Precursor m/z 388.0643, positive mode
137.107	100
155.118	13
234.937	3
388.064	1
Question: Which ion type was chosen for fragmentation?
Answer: [M+H]+
Question: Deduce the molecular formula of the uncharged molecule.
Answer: C13H18IN5O
Question: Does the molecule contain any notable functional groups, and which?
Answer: amide; pyrazole
Question: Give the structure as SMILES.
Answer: n1(C)ncc(I)c1C(=O)NCc1cc(C(C)(C)C)n[nH]1
Question: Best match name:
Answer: N-[(5-tert-butyl-1H-pyrazol-3-yl)methyl]-4-iodo-1-methyl-1H-pyrazole-5-carboxamide
Question: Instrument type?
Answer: Orbitrap ID-X
Question: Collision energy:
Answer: 30% (normalized)
